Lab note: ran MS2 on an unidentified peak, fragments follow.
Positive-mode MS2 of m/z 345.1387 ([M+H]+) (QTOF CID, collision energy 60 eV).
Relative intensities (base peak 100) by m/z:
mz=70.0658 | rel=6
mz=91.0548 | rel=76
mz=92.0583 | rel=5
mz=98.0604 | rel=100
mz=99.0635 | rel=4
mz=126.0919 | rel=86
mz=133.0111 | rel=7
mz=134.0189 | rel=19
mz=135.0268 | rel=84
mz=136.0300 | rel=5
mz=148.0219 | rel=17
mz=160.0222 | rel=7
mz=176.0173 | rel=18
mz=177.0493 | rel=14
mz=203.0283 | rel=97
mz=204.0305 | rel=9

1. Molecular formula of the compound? C17H20N4O2S
2. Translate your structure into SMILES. O=C(NCCCN1CCCC1=O)Nc1nc(-c2ccccc2)cs1
